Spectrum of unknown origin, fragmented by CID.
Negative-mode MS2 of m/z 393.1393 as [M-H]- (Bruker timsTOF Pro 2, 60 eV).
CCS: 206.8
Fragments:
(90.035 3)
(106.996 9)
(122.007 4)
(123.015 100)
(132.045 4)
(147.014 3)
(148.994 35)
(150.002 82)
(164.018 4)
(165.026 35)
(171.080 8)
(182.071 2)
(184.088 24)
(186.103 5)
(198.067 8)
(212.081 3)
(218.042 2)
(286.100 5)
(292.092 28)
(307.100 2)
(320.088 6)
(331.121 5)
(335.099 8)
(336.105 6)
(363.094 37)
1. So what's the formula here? C21H22N4O2S
2. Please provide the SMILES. CSc1cc(C(=O)Nc2cc(-c3ccccc3C)nn2C)ccc1NC(C)=O
